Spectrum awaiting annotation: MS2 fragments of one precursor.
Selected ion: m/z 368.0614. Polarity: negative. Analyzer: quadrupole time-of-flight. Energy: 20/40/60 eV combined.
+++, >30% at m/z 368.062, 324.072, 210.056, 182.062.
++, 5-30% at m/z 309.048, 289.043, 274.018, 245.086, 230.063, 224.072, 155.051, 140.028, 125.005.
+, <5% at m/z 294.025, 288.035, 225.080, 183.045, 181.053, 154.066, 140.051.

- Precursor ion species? [M-H]-
- Give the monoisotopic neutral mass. 369.0682
- Product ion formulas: 324.072 C15H15FNO4S-, 155.051 C8H8FO2-, 140.028 C7H5FO2-
- m/z 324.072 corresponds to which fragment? C15H15FNO4S-
- Formula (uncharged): C16H16FNO6S
- SMILES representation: COc1cc(F)c(S(=O)(=O)Nc2c(C)cccc2C(=O)O)cc1OC
- Can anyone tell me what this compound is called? 2-(2-fluoro-4,5-dimethoxybenzenesulfonamido)-3-methylbenzoic acid
